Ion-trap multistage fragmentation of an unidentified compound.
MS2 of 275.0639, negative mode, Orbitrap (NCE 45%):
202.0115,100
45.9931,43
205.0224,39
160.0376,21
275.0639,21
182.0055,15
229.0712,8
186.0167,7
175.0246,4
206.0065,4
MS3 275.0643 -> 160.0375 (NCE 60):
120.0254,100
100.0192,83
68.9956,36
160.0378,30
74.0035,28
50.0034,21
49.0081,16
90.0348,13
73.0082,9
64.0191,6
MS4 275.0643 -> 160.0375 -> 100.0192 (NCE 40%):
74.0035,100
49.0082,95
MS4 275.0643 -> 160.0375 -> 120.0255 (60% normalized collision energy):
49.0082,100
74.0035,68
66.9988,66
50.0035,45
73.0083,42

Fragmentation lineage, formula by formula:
C11H10F3N2O3- -(C4H5NO3)-> C7H5F3N- -(F3H3)-> C7H2N-
C11H10F3N2O3- -(C4H5NO3)-> C7H5F3N- -(F2H2)-> C7H3FN-
adduct	[M-H]-
formula	C11H11F3N2O3
class	Trifluoromethylbenzenes
smiles	CC(C)C(=O)Nc1ccc([N+](=O)[O-])c(C(F)(F)F)c1
name	flutamide
